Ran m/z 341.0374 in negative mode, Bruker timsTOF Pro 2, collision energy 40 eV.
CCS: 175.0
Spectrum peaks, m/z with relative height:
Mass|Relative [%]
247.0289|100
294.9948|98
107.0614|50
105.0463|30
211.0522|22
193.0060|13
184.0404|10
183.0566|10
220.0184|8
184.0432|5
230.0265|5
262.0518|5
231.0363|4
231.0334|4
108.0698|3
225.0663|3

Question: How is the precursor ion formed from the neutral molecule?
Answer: [M-H]-
Question: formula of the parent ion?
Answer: C14H14ClN2O4S-
Question: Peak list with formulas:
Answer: 294.9948 C12H8ClN2O3S-, 107.0614 C6H7N2-, 105.0463 C6H5N2-
Question: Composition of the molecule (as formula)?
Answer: C14H15ClN2O4S
Question: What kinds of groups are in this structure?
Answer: methoxy, sulfonamide, benzene ring, pyridine, aryl chloride
Question: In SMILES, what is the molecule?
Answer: COc1cc(S(=O)(=O)Nc2cc(C)ccn2)c(OC)cc1Cl
Question: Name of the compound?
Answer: 4-chloro-2,5-dimethoxy-N-(4-methylpyridin-2-yl)benzene-1-sulfonamide
